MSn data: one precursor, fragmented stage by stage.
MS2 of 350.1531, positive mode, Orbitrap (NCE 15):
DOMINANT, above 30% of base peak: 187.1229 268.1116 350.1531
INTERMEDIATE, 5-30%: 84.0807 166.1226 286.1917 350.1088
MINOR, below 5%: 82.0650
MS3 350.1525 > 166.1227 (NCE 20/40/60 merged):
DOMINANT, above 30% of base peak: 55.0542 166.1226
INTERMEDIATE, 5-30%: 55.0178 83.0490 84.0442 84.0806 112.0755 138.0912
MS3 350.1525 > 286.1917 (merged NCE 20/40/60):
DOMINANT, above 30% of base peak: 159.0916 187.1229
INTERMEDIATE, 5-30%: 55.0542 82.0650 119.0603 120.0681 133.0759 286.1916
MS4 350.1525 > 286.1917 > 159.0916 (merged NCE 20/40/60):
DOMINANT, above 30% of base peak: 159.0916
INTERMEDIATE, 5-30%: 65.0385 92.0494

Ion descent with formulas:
C17H24N3O3S+ -(C7H8N2O2S)-> C10H16NO+
C17H24N3O3S+ -(O2S)-> C17H24N3O+ -(C7H13NO)-> C10H11N2+
1. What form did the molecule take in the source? [M+H]+
2. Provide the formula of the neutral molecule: C17H23N3O3S
3. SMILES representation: CN1c2ccccc2N(C2CCN(C(=O)C3CCC3)CC2)S1(=O)=O
